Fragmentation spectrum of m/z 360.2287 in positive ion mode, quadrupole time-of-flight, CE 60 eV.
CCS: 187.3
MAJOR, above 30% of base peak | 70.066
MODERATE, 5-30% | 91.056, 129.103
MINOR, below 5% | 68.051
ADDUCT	[M+H]+
FORMULA	C20H29N3O3
SMILES	CNC(=O)C1CCCN1C(=O)NC1CC(OCc2ccccc2)C1(C)C
